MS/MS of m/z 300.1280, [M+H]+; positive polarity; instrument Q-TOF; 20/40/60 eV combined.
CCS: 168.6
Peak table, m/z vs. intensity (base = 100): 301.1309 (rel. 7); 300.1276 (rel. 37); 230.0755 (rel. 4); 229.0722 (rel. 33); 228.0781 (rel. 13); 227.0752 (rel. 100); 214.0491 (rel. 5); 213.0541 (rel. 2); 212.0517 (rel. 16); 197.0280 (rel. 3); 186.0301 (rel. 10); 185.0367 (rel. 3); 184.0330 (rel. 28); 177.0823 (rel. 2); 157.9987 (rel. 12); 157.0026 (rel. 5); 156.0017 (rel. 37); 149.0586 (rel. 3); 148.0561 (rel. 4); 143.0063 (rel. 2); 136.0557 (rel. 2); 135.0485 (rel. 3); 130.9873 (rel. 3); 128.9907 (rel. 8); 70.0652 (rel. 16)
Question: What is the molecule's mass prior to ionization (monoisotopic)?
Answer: 299.1201
Question: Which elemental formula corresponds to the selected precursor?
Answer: C14H20ClFN3O+
Question: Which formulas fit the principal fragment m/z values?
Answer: 227.0752 C11H13ClFN2+; 184.0330 C9H8ClFN+; 156.0017 C7H4ClFN+; 148.0561 C9H7FN+; 128.9907 C6H3ClF+; 70.0652 C4H8N+
Question: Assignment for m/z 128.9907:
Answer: C6H3ClF+
Question: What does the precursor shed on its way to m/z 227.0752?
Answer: C3H7NO
Question: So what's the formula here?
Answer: C14H19ClFN3O
Question: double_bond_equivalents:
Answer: 6
Question: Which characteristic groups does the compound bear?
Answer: amide; tertiary amine; aniline nitrogen; benzene ring; piperazine; aryl fluoride; aryl chloride
Question: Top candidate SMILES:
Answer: CNC(=O)CCN1CCN(c2ccc(F)cc2Cl)CC1
